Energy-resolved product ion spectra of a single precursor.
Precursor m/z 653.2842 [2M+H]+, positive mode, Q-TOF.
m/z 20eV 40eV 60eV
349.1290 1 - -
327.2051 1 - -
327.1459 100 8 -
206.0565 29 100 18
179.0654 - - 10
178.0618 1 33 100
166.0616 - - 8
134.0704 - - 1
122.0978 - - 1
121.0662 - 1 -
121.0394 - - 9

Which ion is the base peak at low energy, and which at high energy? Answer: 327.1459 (C17H19N4O3+) and 178.0618 (C8H8N3O2+), respectively.
Formula: C17H18N4O3. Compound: 2-(5-cyano-3,4-dimethyl-2,6-dioxo-1,2,3,6-tetrahydropyrimidin-1-yl)-N-(2,4-dimethylphenyl)acetamide. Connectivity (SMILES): N(C(=O)Cn1c(=O)c(C#N)c(C)n(C)c1=O)c1ccc(C)cc1C.
